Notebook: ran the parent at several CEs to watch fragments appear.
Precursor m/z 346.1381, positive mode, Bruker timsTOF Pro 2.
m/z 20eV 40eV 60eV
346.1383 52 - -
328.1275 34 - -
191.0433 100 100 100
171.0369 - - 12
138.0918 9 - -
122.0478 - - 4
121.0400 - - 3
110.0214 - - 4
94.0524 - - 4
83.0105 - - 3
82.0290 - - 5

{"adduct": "[M+H]+", "fragments": "328.1275 C15H17F3N3O2+; 191.0433 C7H6F3N2O+; 171.0369 C7H5F2N2O+", "formula": "C15H18F3N3O3", "smiles": "Cc1nn(CC(F)(F)F)cc1C(=O)N1CCC2(CC1)CC2C(=O)O"}
